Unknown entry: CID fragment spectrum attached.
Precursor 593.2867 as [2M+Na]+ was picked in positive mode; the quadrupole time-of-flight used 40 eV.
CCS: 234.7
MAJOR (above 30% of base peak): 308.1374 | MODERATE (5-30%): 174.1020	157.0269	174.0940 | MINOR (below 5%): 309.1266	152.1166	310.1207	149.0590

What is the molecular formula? C16H19N3O2. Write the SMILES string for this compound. Cc1ccc(C(=O)N2CCCC(c3ccn[nH]3)C2)c(O)c1.
